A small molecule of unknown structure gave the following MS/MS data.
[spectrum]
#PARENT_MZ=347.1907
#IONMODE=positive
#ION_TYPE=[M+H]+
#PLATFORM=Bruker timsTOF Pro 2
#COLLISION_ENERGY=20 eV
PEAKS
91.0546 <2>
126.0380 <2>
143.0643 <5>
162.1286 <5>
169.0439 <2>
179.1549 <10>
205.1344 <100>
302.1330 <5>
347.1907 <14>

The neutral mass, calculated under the [M+H]+ assumption, is 347.1907 - 1.0073 = 346.1834 Da.
At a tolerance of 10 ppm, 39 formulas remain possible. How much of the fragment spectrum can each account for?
C15H27FN4O2S -1.3 ppm, 100%
C18H26N4OS +2.0 ppm, 100%
C16H31N2O2PS -2.8 ppm, 100%
Coverage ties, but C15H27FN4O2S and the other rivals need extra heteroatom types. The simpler C18H26N4OS is right (+2.0 ppm; RDBE 8).
Diagnostic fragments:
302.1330 C16H20N3OS+, loss of dimethylamine or ethylamine (C2H7N)
205.1344 C12H17N2O+, loss of C6H10N2S
179.1549 C11H19N2+, loss of C7H8N2OS
162.1286 C11H16N+, loss of C7H11N3OS
143.0643 C6H11N2S+, loss of C12H16N2O
Likely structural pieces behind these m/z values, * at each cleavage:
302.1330 *C(CNC(=O)NCc1nc(C)c(C)s1)Cc1ccccc1
205.1344 *C(=O)NCC(Cc1ccccc1)N(C)C
179.1549 *NCC(Cc1ccccc1)N(C)C
162.1286 *CC(Cc1ccccc1)N(C)C
What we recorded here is 3-[(4,5-dimethyl-1,3-thiazol-2-yl)methyl]-1-[2-(dimethylamino)-3-phenylpropyl]urea, with formula C18H26N4OS and SMILES Cc1sc(CNC(=O)NCC(Cc2ccccc2)N(C)C)nc1C.
Mirror-image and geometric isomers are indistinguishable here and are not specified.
